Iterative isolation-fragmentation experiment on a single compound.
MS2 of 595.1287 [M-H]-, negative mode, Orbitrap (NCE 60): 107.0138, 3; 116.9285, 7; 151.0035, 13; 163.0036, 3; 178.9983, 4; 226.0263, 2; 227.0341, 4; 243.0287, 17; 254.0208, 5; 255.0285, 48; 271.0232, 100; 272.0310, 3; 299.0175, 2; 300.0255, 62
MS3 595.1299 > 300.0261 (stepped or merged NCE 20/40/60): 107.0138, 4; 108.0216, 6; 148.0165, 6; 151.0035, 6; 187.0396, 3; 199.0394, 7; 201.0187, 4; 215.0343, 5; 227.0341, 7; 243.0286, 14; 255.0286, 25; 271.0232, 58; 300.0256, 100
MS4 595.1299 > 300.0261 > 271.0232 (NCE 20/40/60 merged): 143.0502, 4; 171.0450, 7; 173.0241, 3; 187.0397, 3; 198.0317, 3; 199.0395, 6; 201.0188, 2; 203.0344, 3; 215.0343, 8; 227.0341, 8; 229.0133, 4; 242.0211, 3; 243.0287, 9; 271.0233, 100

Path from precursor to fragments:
C26H27O16- -(C11H19O9)-> C15H8O7- -(CHO)-> C14H7O6-
- What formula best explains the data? C26H28O16
- In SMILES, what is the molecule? O=c1c(OC2OC(CO)C(O)C(O)C2OC2OCC(O)(CO)C2O)c(-c2ccc(O)c(O)c2)oc2cc(O)cc(O)c12
